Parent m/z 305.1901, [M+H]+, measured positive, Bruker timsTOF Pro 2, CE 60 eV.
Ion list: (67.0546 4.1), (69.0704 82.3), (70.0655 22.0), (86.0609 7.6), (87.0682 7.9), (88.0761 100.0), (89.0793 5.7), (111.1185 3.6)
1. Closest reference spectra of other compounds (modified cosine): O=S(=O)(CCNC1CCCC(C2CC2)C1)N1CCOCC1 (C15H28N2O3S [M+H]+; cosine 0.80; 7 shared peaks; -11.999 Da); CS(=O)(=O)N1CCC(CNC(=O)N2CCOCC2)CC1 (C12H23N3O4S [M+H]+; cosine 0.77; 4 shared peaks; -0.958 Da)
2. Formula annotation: C14H28N2O3S
3. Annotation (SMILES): CC1CCCC(NCCS(=O)(=O)N2CCOCC2)C1C
